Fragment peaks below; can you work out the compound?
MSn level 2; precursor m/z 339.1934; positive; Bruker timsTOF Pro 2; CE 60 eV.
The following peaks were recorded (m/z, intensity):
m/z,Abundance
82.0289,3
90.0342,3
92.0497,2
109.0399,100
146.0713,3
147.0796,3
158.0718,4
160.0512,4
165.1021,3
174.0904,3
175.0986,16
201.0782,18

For [M+H]+ the neutral molecule weighs 339.1934 - 1.0073 = 338.1861.
Got 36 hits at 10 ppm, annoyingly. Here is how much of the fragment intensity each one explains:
C15H23FN6O2 -1.6 ppm, 100%
C18H22N6O +1.8 ppm, 100%
C16H27N4O2P -3.1 ppm, 100%
C17H27ClN4O -3.6 ppm, 95%
C17H26N2O5 +5.8 ppm, 89%
Equal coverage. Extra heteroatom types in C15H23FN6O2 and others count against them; C18H22N6O stands (+1.8 ppm, RDBE 11).
Fragment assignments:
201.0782 C10H9N4O+, loss of C8H14N2
175.0986 C9H11N4+, loss of C9H12N2O
158.0718 C9H8N3+, loss of C9H15N3O
109.0399 C5H5N2O+, loss of C13H18N4
Fragment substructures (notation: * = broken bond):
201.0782 *C(=O)Nc1cccc(-c2nncn2C)c1
175.0986 *Nc1cccc(-c2nncn2C)c1
158.0718 *c1cccc(-c2nncn2C)c1
109.0399 *C(=O)c1cnn(*)c1C
Identified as Cc1c(C(=O)Nc2cccc(-c3nncn3C)c2)cnn1CC(C)C (molecular formula C18H22N6O).
